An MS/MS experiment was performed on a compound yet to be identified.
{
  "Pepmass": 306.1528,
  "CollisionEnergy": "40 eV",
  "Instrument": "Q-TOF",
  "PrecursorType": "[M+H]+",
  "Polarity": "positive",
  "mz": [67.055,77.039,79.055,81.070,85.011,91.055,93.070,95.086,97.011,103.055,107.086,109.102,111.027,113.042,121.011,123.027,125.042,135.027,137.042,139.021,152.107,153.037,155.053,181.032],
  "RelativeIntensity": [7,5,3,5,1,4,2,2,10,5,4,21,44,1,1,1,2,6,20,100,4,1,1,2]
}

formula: C17H23NO2S
smiles: O=C(CC1OCCc2ccsc21)NCC1CCCC2CC12
